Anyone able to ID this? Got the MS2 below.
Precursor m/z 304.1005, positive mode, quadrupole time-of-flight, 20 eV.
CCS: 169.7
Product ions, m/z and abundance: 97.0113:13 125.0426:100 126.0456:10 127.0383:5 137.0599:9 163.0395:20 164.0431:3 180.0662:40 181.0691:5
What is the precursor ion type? [M+H]+
What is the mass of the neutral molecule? 303.0929
What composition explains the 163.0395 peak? C9H7O3+
Formula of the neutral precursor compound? C16H17NO3S
Rings/DBs: 9
Functional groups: amide, benzene ring, thiophene
Annotation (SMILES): CCC(NC(=O)c1ccc2c(c1)OCCO2)c1cccs1
